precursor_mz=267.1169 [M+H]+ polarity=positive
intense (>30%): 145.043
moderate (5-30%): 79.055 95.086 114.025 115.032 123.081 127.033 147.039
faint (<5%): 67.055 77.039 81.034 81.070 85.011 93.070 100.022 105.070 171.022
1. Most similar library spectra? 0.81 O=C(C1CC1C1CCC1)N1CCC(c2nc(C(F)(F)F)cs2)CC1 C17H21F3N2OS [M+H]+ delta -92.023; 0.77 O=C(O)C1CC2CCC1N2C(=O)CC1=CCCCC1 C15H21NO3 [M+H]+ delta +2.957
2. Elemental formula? C13H18N2O2S
3. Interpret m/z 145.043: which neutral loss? C8H10O
4. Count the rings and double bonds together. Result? 6
5. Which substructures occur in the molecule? amide, alcohol, thiazole
6. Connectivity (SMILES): O=C(Nc1ncc(CCO)s1)C1CC12CCCC2
7. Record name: N-[5-(2-hydroxyethyl)-1,3-thiazol-2-yl]spiro[2.4]heptane-1-carboxamide
8. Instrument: Bruker timsTOF Pro 2
9. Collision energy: 40 eV
10. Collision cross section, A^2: 165.5
